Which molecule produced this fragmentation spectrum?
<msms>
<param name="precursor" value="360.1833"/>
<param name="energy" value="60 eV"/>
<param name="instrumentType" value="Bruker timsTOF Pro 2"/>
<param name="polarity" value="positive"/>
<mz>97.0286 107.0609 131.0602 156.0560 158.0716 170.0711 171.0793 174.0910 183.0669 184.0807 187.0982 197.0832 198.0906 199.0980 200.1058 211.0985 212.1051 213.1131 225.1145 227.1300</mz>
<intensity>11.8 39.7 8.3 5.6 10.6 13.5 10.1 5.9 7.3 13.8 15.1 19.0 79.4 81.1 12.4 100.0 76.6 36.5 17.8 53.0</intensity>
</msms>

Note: [M+H]+ assumed; M = 360.1833 - 1.0073 = 359.1760 Da.
Formula: C18H22FN5O2, +0.8 ppm, RDBE 10 (one of 49 candidates at 10 ppm).
Candidate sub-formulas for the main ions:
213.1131 C12H13N4+, loss of C6H10FNO2
199.0980 C11H11N4+, loss of C7H12FNO2
187.0982 C10H11N4+, loss of C8H12FNO2
170.0711 C10H8N3+, loss of C8H15FN2O2
158.0716 C9H8N3+, loss of C9H15FN2O2
107.0609 C6H7N2+, loss of C12H16FN3O2
97.0286 C5H5O2+, loss of C13H18FN5
Explained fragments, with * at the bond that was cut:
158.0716 *c1ccnc(C2CCN(*)CC2)n1
97.0286 *C(=O)C1(*)CCOC1
Structure: Cn1cc(-c2ccnc(C3CCN(C(=O)C4(F)CCOC4)CC3)n2)cn1 (C18H22FN5O2).
